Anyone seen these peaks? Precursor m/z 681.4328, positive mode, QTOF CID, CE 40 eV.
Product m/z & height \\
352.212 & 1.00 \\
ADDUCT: [2M+Na]+
FORMULA: C18H27N5O
